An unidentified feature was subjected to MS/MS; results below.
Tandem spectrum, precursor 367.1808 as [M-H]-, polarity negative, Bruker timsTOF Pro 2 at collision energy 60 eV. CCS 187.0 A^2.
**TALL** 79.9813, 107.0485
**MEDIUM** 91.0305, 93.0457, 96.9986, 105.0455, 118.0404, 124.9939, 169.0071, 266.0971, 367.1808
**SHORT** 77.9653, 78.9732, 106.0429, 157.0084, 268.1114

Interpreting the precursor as [M-H]- gives M = 367.1808 + 1.0073, i.e. 368.1881 Da.
10 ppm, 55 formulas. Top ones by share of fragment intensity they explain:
C17H28N4O3S -0.4 ppm, 100%
C11H29N8O2PS +2.4 ppm, 94%
C10H25FN10O2S +3.8 ppm, 94%
Scoring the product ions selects C17H28N4O3S (mass error -0.4 ppm, RDBE 6).
Which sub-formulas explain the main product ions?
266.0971 C12H16N3O2S-, loss of C5H11NO
169.0071 C6H5N2O2S-, loss of C11H22N2O
107.0485 C7H7O-, loss of C10H20N4O2S
105.0455 C6H5N2-, loss of C11H22N2O3S
93.0457 C5H5N2-, loss of C12H22N2O3S
91.0305 C5H3N2-, loss of C12H24N2O3S
79.9813 H2NO2S-, loss of C17H25N3O
Parts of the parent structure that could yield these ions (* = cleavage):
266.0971 *C1(CNc2ncccc2S(N)(=O)=O)CCCCC1
169.0071 *CNc1ncccc1S(*)(=O)=O
105.0455 *CNc1ncccc1*
93.0457 *Nc1ncccc1*
Match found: C17H28N4O3S / NS(=O)(=O)c1cccnc1NCC1(CN2CCOCC2)CCCCC1
